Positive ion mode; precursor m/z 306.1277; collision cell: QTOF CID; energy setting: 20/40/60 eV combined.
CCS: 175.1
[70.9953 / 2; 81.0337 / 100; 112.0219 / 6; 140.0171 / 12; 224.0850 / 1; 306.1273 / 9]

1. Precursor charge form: [M+H]+
2. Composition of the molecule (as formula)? C15H19N3O2S
3. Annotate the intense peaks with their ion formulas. 140.0171 C6H6NOS+; 112.0219 C5H6NS+; 81.0337 C5H5O+
4. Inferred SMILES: c1ccc(CN2CCN(C(=O)c3sc(C)nc3C)CC2)o1
